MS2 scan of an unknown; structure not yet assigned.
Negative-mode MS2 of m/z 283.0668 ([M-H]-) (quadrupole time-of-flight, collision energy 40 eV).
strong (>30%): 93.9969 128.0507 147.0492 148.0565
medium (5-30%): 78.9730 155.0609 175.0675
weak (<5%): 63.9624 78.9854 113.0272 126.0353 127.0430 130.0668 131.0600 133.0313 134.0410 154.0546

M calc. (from [M-H]-): 283.0668 + 1.0073 = 284.0741 Da
Accurate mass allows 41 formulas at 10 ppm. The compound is C11H13FN4O2S (-0.9 ppm, 7 rings plus double bonds).
Going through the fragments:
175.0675 C10H8FN2-, loss of CH4N2O2S
93.9969 CH4NO2S-, loss of C10H8FN3
78.9730 HNO2S-, loss of C11H11FN3
The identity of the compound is Cc1cccc(F)c1-n1cc(CNS(C)(=O)=O)nn1, formula C11H13FN4O2S.
